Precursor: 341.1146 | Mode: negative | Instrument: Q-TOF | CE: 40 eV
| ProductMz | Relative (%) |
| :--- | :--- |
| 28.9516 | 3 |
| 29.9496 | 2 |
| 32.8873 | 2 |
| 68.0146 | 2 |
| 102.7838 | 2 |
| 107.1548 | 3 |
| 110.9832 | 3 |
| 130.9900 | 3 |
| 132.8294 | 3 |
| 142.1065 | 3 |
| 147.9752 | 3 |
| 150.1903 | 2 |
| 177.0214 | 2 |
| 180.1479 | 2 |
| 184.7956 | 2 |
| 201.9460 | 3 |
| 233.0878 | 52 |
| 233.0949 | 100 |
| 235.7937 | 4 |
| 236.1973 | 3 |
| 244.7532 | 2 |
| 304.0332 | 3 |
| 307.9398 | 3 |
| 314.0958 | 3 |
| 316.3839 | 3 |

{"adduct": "[M-H]-", "candidate_formulas": "C18H18N2O5 (+0.9 ppm), C15H19FN2O6 (-2.4 ppm), C12H23ClN2O7 (+7.3 ppm), C14H14N8O3 (+8.7 ppm), C13H16F2N6O3 (-9.7 ppm); 79 CHNOPSFCl formulas within 10 ppm", "formula": "C18H18N2O5", "smiles": "COC(=O)c1ccc2c(c1)CCC(NC(=O)Cc1ccco1)C(=O)N2"}
